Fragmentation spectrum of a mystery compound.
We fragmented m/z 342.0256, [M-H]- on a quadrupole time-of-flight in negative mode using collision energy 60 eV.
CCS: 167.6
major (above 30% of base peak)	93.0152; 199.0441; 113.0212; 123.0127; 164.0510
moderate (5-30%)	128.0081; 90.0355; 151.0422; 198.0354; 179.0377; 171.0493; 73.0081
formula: C14H11F2NO5S
smiles: COc1cc(F)cc(F)c1S(=O)(=O)Nc1cccc(C(=O)O)c1
name: 3-(2,4-difluoro-6-methoxybenzenesulfonamido)benzoic acid
